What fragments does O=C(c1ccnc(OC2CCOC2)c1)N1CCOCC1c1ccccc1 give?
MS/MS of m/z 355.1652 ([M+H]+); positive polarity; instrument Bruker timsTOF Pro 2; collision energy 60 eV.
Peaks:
78.0347 / 73 "C5H4N+"; 91.0548 / 36 "C7H7+";
94.0294 / 99 "C5H4NO+"; 95.0369 / 53 "C5H5NO+";
96.0449 / 100 "C5H6NO+"; 109.0526 / 40 "C6H7NO+";
122.0242 / 88 "C6H4NO2+"; 165.0659 / 24 "C8H9N2O2+"
